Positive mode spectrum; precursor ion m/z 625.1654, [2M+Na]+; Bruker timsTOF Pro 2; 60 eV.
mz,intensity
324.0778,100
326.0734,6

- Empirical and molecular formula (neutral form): C15H15N3O2S
- Total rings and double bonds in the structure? 10
- Groups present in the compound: amide; lactam; benzene ring; thiazole
- SMILES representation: CN1C(=O)CCN(C(=O)Cc2cscn2)c2ccccc21
